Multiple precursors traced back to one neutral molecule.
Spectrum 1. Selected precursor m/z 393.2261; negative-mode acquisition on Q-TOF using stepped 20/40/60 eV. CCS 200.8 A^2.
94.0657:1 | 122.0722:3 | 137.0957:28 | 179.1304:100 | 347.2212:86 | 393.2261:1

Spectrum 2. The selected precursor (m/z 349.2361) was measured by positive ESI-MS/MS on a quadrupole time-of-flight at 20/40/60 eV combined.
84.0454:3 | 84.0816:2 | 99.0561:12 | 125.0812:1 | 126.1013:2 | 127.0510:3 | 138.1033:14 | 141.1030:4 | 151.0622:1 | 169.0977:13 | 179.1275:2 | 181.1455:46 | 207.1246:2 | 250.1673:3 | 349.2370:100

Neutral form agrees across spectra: 348.2279 from 393.2261 as [M+HCOO]-; 348.2288 from 349.2361 as [M+H]+.
formula: C17H28N6O2
fragments: from the [M+HCOO]- precursor, 347.2212 C17H27N6O2-; 179.1304 C9H15N4-
smiles: CC(C)N1CCC(NC(=O)N2CCn3c(nnc3C(C)(C)C)C2)C1=O
